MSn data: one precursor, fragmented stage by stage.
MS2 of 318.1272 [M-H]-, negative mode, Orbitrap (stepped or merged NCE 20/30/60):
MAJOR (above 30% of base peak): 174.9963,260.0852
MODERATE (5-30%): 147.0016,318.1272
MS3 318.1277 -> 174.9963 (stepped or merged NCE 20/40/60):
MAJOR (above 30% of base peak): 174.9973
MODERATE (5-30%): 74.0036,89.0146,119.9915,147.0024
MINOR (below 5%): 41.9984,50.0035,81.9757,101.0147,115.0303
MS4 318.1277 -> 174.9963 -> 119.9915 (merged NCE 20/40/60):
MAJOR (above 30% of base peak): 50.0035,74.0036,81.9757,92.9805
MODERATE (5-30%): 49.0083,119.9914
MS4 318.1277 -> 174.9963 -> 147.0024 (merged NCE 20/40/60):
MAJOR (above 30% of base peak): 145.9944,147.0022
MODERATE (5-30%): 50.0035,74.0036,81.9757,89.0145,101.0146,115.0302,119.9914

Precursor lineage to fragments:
C16H20N3O2S- -(C8H17NO)-> C8H3N2OS- -(C2HNO)-> C6H2NS-
C16H20N3O2S- -(C8H17NO)-> C8H3N2OS- -(CO)-> C7H3N2S-
formula: C16H21N3O2S
smiles: CC1(C)Cc2c(sc(NC(=O)N3CCCCC3)c2C#N)CO1
